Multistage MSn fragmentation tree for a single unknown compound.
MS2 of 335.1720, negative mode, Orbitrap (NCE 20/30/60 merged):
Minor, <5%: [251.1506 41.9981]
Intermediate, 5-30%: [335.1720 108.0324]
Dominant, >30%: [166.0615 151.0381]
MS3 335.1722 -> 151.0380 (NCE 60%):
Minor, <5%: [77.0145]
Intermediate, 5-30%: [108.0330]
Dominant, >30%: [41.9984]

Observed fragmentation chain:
C16H23N4O4- -(C10H18NO2)-> C6H5N3O2-
{"adduct": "[M-H]-", "formula": "C16H24N4O4", "smiles": "NC(=O)c1cc(NC(=O)NC2CC(C)(C)OC2(C)C)cnc1OC"}
